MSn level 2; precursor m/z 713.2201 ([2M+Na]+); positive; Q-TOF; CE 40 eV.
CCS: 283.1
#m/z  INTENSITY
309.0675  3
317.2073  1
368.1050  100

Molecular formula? C17H19N3O3S
Any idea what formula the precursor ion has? C34H38N6NaO6S2+
